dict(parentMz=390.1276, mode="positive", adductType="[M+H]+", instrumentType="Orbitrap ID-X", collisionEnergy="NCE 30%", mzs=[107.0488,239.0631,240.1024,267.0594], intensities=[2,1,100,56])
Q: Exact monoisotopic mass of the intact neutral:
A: 389.1198
Q: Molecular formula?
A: C22H19N3O2S
Q: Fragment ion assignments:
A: 267.0594 C15H11N2OS+
Q: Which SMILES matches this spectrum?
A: COc1ccccc1-c1nc(=Nc2ccccc2)sn1-c1ccccc1OC
